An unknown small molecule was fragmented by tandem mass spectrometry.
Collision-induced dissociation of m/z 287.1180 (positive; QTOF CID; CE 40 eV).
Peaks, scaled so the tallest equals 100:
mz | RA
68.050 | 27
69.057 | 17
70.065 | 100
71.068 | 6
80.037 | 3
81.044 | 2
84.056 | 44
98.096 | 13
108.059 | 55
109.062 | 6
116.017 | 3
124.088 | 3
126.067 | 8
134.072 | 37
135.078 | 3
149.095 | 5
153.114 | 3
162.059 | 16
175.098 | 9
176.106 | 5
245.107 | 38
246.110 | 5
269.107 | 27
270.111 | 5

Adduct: [M+H]+
Formula: C11H18N4O3S
Smiles: C1(n2ccc(NC(C)=O)n2)CCN(S(=O)(=O)CC)C1
